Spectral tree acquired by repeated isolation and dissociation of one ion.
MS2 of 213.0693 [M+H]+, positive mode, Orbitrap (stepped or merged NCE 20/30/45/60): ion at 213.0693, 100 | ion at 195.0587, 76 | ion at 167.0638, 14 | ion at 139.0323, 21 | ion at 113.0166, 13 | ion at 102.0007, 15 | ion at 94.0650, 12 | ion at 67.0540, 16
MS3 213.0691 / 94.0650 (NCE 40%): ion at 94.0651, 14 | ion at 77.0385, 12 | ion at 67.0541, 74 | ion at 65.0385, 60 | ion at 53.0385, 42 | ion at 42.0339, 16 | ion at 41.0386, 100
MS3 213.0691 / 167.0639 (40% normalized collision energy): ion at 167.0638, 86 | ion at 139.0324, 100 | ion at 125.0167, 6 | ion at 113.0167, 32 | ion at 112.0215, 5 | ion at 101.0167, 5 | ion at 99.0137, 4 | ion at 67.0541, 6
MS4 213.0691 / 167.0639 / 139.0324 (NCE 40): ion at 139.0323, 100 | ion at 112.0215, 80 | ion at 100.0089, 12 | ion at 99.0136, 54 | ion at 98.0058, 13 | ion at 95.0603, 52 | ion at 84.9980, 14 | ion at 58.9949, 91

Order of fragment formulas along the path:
C9H13N2O2S+, minus C3H5NO2S gives C6H8N+
C9H13N2O2S+, minus CH2O2 gives C8H11N2S+, minus C2H4 gives C6H7N2S+
Formula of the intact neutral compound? C9H12N2O2S
Exam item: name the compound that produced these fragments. 1-(thiazol-2-yl)piperidine-3-carboxylic acid
Inferred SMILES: O=C(O)C1CCCN(c2nccs2)C1
